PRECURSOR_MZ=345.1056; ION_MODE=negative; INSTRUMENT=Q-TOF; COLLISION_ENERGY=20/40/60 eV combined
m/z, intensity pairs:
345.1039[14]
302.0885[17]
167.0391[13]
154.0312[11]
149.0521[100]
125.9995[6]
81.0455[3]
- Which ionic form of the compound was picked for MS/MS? [M-H]-
- Provide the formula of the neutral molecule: C14H15FN8S
- Structure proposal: C1(n2c(N)nnc2SCc2nnnn2-c2cc(C)ccc2F)CC1
